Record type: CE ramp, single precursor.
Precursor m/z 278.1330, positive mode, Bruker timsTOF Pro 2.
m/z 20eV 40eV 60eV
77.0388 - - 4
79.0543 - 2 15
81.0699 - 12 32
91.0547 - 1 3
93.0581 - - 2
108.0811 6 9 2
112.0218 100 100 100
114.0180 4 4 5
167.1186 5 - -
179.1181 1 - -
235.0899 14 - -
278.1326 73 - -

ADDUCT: [M+H]+
FRAGMENTS: 235.0899 C12H15N2OS+; 112.0218 C5H6NS+; 81.0699 C6H9+; 79.0543 C6H7+
FORMULA: C14H19N3OS
SMILES: CN(CCc1nccs1)C(=O)C1(C#N)CCCCC1
